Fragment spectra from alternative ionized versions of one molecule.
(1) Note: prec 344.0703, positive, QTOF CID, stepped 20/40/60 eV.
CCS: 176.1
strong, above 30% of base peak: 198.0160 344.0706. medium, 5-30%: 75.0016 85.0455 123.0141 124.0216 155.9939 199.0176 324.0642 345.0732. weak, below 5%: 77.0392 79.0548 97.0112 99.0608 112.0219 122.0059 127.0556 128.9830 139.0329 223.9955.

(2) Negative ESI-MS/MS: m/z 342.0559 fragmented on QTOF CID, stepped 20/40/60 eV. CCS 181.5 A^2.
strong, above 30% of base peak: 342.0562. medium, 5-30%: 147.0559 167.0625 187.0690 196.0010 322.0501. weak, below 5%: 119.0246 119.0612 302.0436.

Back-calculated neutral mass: 343.0630 from 344.0703 as [M+H]+, 343.0632 from 342.0559 as [M-H]-.
What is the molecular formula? C14H15F2N3OS2
Fragmentation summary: from the [M+H]+ precursor, 324.0642 C14H15FN3OS2+; 99.0608 C6H8F+; 97.0112 C5H5S+; 85.0455 C5H6F+
Annotation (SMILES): Cc1ccsc1-c1nsc(NC(=O)CC2CCCC2(F)F)n1
